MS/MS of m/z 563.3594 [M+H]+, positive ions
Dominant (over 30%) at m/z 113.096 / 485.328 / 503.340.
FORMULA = C32H50O8
PRECURSOR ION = C32H51O8+
RDBE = 8
CLASS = Lipids and lipid-like molecules > Steroids and steroid derivatives > Cucurbitacins
NP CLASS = Terpenoids / Triterpenoids
NAME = Cucurbitacin IIa
SMILES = CC(=O)OC(C)(C)CCC(=O)C(C)(O)C1C(O)CC2(C)C3CC=C4C(CC(O)C(O)C4(C)C)C3(C)C(=O)CC12C
INSTRUMENT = Orbitrap ID-X
COLLISION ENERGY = NCE 15
